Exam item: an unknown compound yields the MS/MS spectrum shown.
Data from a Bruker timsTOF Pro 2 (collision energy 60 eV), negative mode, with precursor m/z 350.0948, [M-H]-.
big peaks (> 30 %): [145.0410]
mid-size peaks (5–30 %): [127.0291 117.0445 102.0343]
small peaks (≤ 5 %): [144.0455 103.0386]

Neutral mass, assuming [M-H]-: 350.0948 + 1.0073 = 351.1021 Da.
Candidates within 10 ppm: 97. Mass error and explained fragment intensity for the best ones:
C19H14FN3O3 +0.4 ppm, 100%
C20H18NO3P -1.0 ppm, 100%
C9H12F3N9O3 +1.6 ppm, 100%
C22H13N3O2 +3.7 ppm, 100%
On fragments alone C19H14FN3O3 and C22H13N3O2 are a draw. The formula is C19H14FN3O3 (+0.4 ppm, RDBE 14).
Fragment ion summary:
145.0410 C8H5N2O-, loss of C11H8FNO2
127.0291 C8H3N2-, loss of C11H10FNO3
117.0445 C7H5N2-, loss of C12H8FNO3
These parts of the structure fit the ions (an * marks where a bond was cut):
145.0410 *c1n[nH]c(=O)c2ccccc12
Spectrum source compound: Cc1c(CNC(=O)c2n[nH]c(=O)c3ccccc23)oc2ccc(F)cc12, C19H14FN3O3.
